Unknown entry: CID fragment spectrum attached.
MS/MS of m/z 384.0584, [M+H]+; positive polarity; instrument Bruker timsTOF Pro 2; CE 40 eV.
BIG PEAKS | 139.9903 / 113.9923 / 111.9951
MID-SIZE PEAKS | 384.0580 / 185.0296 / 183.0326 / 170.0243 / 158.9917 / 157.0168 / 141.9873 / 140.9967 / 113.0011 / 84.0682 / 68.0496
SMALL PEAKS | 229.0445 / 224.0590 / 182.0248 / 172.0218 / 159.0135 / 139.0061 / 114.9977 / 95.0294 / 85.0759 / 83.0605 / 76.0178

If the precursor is [M+H]+, then M = 384.0584 - 1.0073 = 383.0511 Da.
Formula: C16H15ClFN3O3S, +1.2 ppm, RDBE 10 (one of 178 candidates at 10 ppm).
Peak-by-peak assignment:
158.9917 C6H4FO2S+, loss of C10H12ClN3O
157.0168 C6H6ClN2O+, loss of C10H10FNO2S
139.9903 C6H3ClNO+, loss of C10H13FN2O2S
111.9951 C5H3ClN+, loss of C11H13FN2O3S
84.0682 C4H8N2+, loss of C12H8ClFNO3S
83.0605 C4H7N2+, loss of C12H9ClFNO3S
68.0496 C4H6N+, loss of C12H10ClFN2O3S
Candidate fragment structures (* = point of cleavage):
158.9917 *S(=O)(=O)c1ccccc1F
157.0168 *N(*)C(=O)c1cc(Cl)ccn1
139.9903 *C(=O)c1cc(Cl)ccn1
111.9951 *c1cc(Cl)ccn1
The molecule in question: 1-(4-chloropyridine-2-carbonyl)-4-(2-fluorobenzenesulfonyl)piperazine (C16H15ClFN3O3S), SMILES O=C(c1cc(Cl)ccn1)N1CCN(S(=O)(=O)c2ccccc2F)CC1.
